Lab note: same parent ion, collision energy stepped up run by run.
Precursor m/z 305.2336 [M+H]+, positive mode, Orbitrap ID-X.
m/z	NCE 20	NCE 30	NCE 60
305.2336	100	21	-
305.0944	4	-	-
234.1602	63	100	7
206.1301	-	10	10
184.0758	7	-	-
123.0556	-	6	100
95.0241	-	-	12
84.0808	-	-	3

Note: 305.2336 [C17H29N4O+] is the top peak at low CE, replaced by 123.0556 [C6H7N2O+] once the energy is high.
FRAGMENTS	234.1602 C13H20N3O+; 206.1301 C11H16N3O+; 123.0556 C6H7N2O+; 95.0241 C4H3N2O+
FORMULA	C17H28N4O
SMILES	C(CN1CCCC1)C1CCCCN1C(=O)c1ccnn1CC
NAME	1-(1-ETHYL-1H-PYRAZOLE-5-CARBONYL)-2-[2-(PYRROLIDIN-1-YL)ETHYL]PIPERIDINE
